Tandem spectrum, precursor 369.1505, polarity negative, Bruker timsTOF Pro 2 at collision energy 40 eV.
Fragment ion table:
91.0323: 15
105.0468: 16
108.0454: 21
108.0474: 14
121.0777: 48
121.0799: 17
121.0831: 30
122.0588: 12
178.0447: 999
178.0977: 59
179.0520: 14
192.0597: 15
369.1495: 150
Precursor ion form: [M-H]-. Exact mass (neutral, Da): 370.1576. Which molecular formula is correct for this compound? C18H22N6OS. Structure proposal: Cc1nc(NCC2CC(=O)N(C)C2c2cnn(C)c2)c2c(C)csc2n1.
